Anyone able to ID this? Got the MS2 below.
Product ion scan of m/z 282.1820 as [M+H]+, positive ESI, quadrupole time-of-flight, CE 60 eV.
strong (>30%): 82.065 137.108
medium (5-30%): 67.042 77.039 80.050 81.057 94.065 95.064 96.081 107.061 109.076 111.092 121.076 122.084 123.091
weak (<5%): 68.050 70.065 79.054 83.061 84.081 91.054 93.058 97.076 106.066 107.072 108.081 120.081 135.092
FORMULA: C14H23N3O3
GROUPS: carboxylic acid; amide; pyrazole
SMILES: Cc1nn(C)c(C)c1C(C)C(=O)NCC(C)CC(=O)O
